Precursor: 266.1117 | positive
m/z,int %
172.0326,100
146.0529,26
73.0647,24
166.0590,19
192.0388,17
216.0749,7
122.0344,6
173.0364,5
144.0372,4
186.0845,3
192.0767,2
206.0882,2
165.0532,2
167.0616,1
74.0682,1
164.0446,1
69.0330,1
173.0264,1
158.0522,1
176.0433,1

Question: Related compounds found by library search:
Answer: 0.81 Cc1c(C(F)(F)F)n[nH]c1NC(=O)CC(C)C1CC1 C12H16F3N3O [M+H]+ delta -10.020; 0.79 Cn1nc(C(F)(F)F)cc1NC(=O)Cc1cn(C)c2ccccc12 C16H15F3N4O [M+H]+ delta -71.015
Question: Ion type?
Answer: [M+H]+
Question: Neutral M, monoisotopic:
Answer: 265.1038
Question: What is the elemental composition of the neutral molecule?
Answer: C10H14F3N3O2
Question: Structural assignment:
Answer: [nH]1nc(C(F)(F)F)c(C)c1NC(=O)C(CC)OC
Question: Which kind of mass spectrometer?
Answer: Bruker timsTOF Pro 2
Question: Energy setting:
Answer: 40 eV
Question: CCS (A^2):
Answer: 153.6
